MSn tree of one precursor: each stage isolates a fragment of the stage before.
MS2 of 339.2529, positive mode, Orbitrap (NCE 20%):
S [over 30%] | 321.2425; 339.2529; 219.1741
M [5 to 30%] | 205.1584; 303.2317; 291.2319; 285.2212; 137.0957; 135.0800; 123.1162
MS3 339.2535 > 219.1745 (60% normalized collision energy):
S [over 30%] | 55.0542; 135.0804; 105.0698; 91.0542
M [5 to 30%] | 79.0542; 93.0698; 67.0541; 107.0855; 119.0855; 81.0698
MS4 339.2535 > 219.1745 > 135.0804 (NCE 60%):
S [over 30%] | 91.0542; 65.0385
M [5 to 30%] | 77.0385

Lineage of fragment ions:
C20H35O4+ -(C5H12O3)-> C15H23O+ -(C6H12)-> C9H11O+
{"adduct": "[M+H]+", "formula": "C20H34O4", "smiles": "CC1=CC(=O)C2C(C)(C)CCCC2(C)C1CCC(C)(O)C(O)CO"}
